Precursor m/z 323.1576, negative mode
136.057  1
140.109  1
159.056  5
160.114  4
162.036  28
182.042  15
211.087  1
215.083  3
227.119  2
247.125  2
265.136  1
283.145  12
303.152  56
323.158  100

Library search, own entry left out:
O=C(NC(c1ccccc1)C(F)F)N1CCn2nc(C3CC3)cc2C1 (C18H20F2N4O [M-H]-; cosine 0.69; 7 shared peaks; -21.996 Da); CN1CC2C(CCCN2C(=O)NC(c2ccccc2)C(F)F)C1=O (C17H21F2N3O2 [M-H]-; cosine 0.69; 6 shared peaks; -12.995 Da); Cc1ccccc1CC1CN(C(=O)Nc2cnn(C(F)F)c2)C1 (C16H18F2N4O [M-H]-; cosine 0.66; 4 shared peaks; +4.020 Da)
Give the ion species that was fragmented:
[M-H]-
Monoisotopic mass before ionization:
324.1649
Formula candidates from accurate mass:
C17H22F2N2O2 (-0.2 ppm), C12H20N8O3 (-3.0 ppm), C14H23F3N2O3 (-3.7 ppm), C12H22F6N2O (+3.8 ppm), C17H25FN2OS (-7.1 ppm); 31 CHNOPSFCl formulas within 10 ppm
Top-ranked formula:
C17H22F2N2O2
Product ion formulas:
303.152 C17H20FN2O2-, 182.042 C9H6F2NO-, 162.036 C9H5FNO-
Proposed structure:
C(=O)(NC(c1ccccc1)C(F)F)N1CCC(O)CC12CCC2
MS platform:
Bruker timsTOF Pro 2
CE:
20 eV
Collision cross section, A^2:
174.3
